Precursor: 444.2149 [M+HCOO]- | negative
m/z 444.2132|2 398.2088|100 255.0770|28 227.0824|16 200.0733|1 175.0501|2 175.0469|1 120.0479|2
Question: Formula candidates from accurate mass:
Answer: C25H28F3N (-1.7 ppm), C22H29N3O4 (+2.2 ppm), C18H33F3NO3P (+4.2 ppm), C19H39ClFNS2 (-7.4 ppm), C18H25N9O2 (+9.0 ppm); 64 CHNOPSFCl formulas within 10 ppm
Question: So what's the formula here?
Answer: C22H29N3O4
Question: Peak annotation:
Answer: 398.2088 C22H28N3O4-, 255.0770 C14H11N2O3-, 227.0824 C13H11N2O2-
Question: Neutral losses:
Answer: CH2O2 (formic acid from the adduct) to 398.2088
Question: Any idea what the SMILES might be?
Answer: CCOCC1CCCN(C(=O)NCc2cccc(C(=O)NCc3ccco3)c2)C1
Question: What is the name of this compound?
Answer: 3-(ethoxymethyl)-N-[(3-{[(furan-2-yl)methyl]carbamoyl}phenyl)methyl]piperidine-1-carboxamide
Question: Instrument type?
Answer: Bruker timsTOF Pro 2
Question: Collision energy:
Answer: 20/40/60 eV combined
Question: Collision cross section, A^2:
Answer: 203.9
